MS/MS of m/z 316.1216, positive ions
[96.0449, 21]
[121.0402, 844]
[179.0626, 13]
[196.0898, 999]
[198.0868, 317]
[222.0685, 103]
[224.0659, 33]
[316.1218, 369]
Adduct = [M+H]+
Formula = C17H18ClN3O
Fragments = 222.0685 C12H13ClNO+; 196.0898 C11H15ClN+; 121.0402 C6H5N2O+
Smiles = c1(NC(=O)N2CCCCC2c2cccc(Cl)c2)ccncc1
Instrument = Bruker timsTOF Pro 2
Collision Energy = 20 eV
Ccs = 175.8
